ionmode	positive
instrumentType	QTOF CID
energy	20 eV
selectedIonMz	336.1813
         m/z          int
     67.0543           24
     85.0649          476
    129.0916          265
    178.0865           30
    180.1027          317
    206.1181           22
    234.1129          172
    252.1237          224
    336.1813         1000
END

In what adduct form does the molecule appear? [M+H]+. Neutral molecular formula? C18H25NO5. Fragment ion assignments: 252.1237 C13H18NO4+, 234.1129 C13H16NO3+, 180.1027 C10H14NO2+, 129.0916 C7H13O2+, 85.0649 C5H9O+. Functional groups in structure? amide; benzene ring. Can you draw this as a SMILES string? CC(OCC1CCCO1)C(=O)N(C)CC1COc2ccccc2O1. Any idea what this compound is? N-[(2,3-dihydro-1,4-benzodioxin-2-yl)methyl]-N-methyl-2-[(oxolan-2-yl)methoxy]propanamide.
